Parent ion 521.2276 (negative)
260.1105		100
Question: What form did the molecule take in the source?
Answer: [2M-H]-
Question: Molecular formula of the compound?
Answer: C12H17F2NO3
Question: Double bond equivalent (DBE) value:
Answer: 4
Question: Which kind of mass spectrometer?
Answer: Bruker timsTOF Pro 2
Question: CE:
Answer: 20 eV
Question: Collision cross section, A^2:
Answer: 216.3
